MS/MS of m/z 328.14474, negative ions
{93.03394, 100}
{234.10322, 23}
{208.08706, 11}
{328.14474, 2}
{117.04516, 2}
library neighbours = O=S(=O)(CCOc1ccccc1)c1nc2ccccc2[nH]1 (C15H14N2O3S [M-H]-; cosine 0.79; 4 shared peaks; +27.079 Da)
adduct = [M-H]-
neutral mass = 329.1528
formula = C21H19N3O
groups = aniline nitrogen, benzene ring, imidazole
smiles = c1ccc(Nc2nc3ccccc3n2CCOc2ccccc2)cc1
instrument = Orbitrap ID-X
collision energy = stepped or merged NCE 15/20/60
